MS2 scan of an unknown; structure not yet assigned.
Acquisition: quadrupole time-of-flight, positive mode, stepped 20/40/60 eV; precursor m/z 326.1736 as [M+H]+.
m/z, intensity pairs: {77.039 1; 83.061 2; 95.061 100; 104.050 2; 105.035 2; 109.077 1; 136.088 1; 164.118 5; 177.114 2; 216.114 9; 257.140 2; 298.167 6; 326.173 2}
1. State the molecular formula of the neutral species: C16H19N7O
2. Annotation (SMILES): CC(C(=O)N(C)Cc1nccn1C)n1nnc(-c2ccccc2)n1
3. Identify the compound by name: N-methyl-N-[(1-methyl-1H-imidazol-2-yl)methyl]-2-(5-phenyl-2H-1,2,3,4-tetrazol-2-yl)propanamide
